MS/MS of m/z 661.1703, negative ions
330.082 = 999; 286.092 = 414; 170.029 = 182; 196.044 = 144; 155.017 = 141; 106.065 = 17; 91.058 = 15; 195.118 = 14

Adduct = [2M-H]-
Formula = C17H17NO4S
Smiles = C(=O)(O)c1cc(S(=O)(=O)NCC2Cc3ccccc32)ccc1C
Instrument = Bruker timsTOF Pro 2
Collision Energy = stepped 20/40/60 eV
Ccs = 247.8
